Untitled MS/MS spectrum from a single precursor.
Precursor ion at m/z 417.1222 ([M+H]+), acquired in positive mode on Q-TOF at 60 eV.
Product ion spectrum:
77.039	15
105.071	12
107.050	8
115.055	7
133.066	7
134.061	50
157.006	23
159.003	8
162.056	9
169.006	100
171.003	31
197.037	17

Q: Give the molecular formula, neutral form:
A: C21H21ClN2O5
Q: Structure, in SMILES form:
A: c12c(Cl)cc(CNC(=O)CCN3C(=O)COc4ccccc43)cc1OCCCO2
